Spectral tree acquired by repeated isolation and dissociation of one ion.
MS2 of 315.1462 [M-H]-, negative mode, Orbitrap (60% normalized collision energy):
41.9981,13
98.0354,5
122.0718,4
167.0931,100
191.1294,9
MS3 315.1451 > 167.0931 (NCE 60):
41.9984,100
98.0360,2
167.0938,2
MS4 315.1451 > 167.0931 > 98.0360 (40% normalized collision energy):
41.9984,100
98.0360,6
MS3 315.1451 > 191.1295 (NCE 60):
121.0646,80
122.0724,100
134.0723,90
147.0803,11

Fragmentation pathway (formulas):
C16H19N4O3- -(C9H8O2)-> C7H11N4O- -(C4H7N)-> C3H4N3O-
- Formula: C16H20N4O3
- Can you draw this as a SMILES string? O=c1[nH]nc(C2CCCN(C(=O)Cc3ccc(C)c(O)c3)C2)[nH]1
